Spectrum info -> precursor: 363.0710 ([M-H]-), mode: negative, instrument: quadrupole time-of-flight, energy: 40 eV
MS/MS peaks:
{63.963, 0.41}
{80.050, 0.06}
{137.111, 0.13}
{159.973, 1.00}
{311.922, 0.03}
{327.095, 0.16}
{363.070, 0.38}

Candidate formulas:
C14H13F5N4S (+0.5 ppm), C15H22Cl2N2O2S (+1.0 ppm), C9H17ClF3N6O2P (-2.3 ppm); 146 CHNOPSFCl formulas within 10 ppm
Which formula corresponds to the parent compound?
C15H22Cl2N2O2S
Resolved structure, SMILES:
CC1(C)CC(NS(=O)(=O)c2ccc(Cl)cc2Cl)CC(C)(C)N1
